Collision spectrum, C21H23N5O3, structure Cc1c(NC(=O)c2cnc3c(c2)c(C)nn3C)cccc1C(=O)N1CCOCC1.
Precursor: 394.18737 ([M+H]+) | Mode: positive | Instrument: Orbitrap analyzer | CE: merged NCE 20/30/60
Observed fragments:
174.06593 999 C9H8N3O+
307.11896 609 C17H15N4O2+
160.03880 110 C9H6NO2+
394.18716 94 C21H24N5O3+
164.08160 64
104.04899 54 C7H6N+
70.02834 54 C3H4NO+
326.11691 43
